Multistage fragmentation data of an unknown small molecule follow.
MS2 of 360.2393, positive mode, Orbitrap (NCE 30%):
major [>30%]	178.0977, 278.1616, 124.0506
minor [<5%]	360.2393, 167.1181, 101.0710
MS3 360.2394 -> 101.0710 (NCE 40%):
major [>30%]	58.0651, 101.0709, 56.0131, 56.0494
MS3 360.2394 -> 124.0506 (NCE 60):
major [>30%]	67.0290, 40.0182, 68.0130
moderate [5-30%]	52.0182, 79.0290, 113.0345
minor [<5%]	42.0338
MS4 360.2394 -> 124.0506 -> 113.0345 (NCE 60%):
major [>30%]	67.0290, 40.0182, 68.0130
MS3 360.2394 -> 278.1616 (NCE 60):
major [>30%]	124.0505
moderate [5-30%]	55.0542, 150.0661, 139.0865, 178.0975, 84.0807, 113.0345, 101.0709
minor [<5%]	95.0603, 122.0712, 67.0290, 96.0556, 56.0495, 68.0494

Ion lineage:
C19H30N5O2+ -(C15H21N3O)-> C4H9N2O+
C19H30N5O2+ -(C14H24N2O)-> C5H6N3O+
C19H30N5O2+ -(C6H10)-> C13H20N5O2+
- Precursor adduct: [M+H]+
- Which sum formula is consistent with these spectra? C19H29N5O2
- Structure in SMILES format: C1CCNC(=O)N1C1CCN(c2cncc(OC3CCCCC3)n2)CC1
